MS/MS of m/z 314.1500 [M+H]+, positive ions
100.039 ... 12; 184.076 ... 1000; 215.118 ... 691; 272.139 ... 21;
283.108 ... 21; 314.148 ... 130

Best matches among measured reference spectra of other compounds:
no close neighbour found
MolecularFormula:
C17H19N3O3
Major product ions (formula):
215.118 C13H15N2O+; 184.076 C12H10NO+
Rings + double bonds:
10
What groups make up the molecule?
amide, benzene ring, pyridine
Resolved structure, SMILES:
CC(=O)NCC(=O)N(C)Cc1cccnc1Oc1ccccc1
Compound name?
2-ACETAMIDO-N-METHYL-N-[(2-PHENOXYPYRIDIN-3-YL)METHYL]ACETAMIDE
MS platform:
Orbitrap ID-X
Collision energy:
NCE 15%
